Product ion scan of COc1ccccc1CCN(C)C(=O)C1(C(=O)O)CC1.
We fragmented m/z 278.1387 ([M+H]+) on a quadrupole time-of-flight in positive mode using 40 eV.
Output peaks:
strong, over 30% at m/z 105.0702, 135.0808.
medium, 5 to 30% at m/z 77.0389, 79.0546, 95.0128, 103.0546, 113.0238, 120.0574.
weak, up to 5% at m/z 91.0546, 192.1025, 226.0864.
Collision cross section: 159.8
